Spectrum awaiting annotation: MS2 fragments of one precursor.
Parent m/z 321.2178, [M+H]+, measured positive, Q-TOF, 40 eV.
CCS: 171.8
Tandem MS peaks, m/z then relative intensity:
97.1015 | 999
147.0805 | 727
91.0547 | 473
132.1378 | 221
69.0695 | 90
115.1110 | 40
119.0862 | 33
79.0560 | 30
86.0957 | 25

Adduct [M+H]+ -> M = 321.2178 - 1.0073 = 320.2105 Da
Accurate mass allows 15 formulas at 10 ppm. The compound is C18H28N2O3 (+1.7 ppm, 6 rings plus double bonds).
Subformula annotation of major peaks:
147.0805 C10H11O+, loss of C8H18N2O2
132.1378 C7H18NO+, loss of C11H11NO2
97.1015 C7H13+, loss of C11H16N2O3
91.0547 C7H7+, loss of C11H22N2O3; benzyl/tropylium
69.0695 C5H9+, loss of C13H20N2O3
Likely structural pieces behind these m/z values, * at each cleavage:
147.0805 *C(C)C1COc2ccccc21
132.1378 *NC(CCO)C(C)(C)C
97.1015 *CCC(*)C(C)(C)C
69.0695 *C(*)C(C)(C)C
Identification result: 1-[1-(2,3-dihydro-1-benzofuran-3-yl)ethyl]-3-(1-hydroxy-4,4-dimethylpentan-3-yl)urea (C18H28N2O3) with SMILES CC(NC(=O)NC(CCO)C(C)(C)C)C1COc2ccccc21.
